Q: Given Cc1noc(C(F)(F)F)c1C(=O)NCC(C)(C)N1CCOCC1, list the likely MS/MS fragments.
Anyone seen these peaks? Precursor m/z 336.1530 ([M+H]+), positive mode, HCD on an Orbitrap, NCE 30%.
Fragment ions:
mz,intensity,formula
88.075,43,C4H10NO+
178.011,42,C6H3F3NO2+
196.021,5,
239.063,66,C11H9F2N2O2+
249.085,100,C10H12F3N2O2+
250.079,4,
336.153,20,C14H21F3N3O3+
